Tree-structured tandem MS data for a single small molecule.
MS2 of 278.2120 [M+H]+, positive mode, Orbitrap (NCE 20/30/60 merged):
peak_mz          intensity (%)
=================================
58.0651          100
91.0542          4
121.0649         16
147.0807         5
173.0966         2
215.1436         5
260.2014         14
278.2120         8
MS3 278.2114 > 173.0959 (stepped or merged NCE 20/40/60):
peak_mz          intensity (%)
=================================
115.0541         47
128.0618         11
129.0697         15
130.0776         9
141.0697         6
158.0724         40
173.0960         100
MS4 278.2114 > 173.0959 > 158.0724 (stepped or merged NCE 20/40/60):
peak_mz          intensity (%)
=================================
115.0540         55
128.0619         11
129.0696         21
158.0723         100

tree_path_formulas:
C17H28NO2+ -(C5H15NO)-> C12H13O+ -(CH3)-> C11H10O+
Proposed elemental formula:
C17H27NO2
Structure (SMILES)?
c1(OC)ccc(C(CN(C)C)C2(O)CCCCC2)cc1
Name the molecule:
venlafaxine
